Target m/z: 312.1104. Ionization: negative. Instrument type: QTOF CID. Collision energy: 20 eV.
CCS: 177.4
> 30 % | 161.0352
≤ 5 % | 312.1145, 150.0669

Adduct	[M-H]-
Candidate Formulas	C15H15N5O3 (+0.6 ppm), C13H17F2N5S (+1.3 ppm), C15H23NO2S2 (+2.1 ppm), C10H16ClN9O (+3.3 ppm); 36 CHNOPSFCl formulas within 10 ppm
Formula	C15H15N5O3
Smiles	Cc1cc(NC(=O)CCn2c(=O)[nH]c(=O)c3ccccc32)[nH]n1
